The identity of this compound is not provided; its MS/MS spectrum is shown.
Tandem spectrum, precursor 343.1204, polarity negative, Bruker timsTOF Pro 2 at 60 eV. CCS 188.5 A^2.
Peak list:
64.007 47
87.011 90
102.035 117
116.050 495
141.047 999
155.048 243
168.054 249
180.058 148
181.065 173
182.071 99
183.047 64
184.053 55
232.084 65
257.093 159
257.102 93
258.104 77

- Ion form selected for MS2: [M-H]-
- MONOISOTOPIC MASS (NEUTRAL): 344.1273
- Empirical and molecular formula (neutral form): C20H16N4O2
- Double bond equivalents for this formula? 15
- Tentative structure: Cc1cc(C(=O)Nc2cc(-c3ccccc3)nn2-c2ccccc2)on1
